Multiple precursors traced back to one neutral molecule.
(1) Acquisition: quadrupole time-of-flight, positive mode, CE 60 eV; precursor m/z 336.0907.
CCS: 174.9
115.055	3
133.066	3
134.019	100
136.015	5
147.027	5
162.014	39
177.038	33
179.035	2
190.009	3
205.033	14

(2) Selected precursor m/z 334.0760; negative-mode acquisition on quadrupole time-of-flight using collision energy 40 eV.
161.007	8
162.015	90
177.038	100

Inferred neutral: 335.0834 from 336.0907 as [M+H]+, 335.0833 from 334.0760 as [M-H]-
1. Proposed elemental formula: C16H17NO5S
2. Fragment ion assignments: from the [M-H]- precursor, 177.038 C10H9OS-, 162.015 C9H6OS-, 161.007 C9H5OS-
3. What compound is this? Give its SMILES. COc1ccc2sc(C(=O)N3CCOC(C(=O)O)C3)c(C)c2c1
